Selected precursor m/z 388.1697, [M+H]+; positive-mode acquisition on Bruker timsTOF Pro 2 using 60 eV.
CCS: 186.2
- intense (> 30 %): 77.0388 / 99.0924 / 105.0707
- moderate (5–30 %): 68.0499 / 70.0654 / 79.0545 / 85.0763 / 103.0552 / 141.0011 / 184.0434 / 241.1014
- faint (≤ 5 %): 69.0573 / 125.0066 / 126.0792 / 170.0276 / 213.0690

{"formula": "C20H25N3O3S", "smiles": "CC(NC(=O)N1CCCN(S(=O)(=O)c2ccccc2)CC1)c1ccccc1"}
